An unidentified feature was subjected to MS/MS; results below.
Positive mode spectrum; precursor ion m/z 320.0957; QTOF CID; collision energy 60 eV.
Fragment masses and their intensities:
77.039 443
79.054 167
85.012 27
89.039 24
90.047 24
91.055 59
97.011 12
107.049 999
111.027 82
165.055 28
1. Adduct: [M+H]+
2. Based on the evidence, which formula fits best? C16H17NO4S
3. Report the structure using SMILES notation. CC(C(=O)NCc1cccc(OCC(=O)O)c1)c1cccs1
4. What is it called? 2-(3-{[2-(thiophen-2-yl)propanamido]methyl}phenoxy)acetic acid
